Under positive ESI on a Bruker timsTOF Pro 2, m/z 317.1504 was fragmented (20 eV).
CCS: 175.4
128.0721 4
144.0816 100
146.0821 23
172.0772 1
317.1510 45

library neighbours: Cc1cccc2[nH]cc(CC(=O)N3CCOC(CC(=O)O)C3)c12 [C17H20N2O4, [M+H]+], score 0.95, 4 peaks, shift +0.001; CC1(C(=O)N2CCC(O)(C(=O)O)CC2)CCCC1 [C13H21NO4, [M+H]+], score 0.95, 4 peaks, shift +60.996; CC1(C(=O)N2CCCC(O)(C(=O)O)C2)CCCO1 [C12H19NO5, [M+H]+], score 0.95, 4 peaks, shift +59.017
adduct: [M+H]+
neutral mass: 316.1423
formula: C17H20N2O4
precursor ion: C17H21N2O4+
fragments: 146.0821 C6H12NO3+, 144.0816 C10H10N+, 128.0721 C6H10NO2+
name: 2-{4-[2-(1-methyl-1H-indol-3-yl)acetyl]morpholin-2-yl}acetic acid
smiles: Cn1cc(CC(=O)N2CCOC(CC(=O)O)C2)c2ccccc21
